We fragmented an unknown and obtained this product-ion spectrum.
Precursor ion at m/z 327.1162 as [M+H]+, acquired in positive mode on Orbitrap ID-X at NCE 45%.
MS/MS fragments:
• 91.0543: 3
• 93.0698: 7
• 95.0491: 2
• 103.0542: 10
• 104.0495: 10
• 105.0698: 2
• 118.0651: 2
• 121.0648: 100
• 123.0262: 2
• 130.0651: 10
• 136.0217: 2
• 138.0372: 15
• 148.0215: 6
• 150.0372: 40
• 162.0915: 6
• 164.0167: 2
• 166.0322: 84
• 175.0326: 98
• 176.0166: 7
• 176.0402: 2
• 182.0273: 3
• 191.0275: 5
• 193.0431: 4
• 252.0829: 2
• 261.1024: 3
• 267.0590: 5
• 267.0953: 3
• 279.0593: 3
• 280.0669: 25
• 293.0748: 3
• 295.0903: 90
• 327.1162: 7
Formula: C18H18N2O2S
Smiles: COCCc1ccc(Oc2ncnc3sc4c(c23)CCC4)cc1
